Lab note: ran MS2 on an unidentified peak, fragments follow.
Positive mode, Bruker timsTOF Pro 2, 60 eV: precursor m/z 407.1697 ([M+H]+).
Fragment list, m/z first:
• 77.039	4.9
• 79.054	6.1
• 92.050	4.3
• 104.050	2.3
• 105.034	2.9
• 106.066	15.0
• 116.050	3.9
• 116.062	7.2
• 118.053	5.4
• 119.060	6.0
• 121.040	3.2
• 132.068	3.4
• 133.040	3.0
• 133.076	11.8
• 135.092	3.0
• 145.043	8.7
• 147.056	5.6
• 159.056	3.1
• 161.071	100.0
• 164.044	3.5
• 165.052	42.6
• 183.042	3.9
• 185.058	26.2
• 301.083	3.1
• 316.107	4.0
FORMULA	C20H21F3N4O2
SMILES	C1Cn2ncc(C(N)=O)c2CC1CNC(=O)C1(c2cccc(C(F)(F)F)c2)CC1
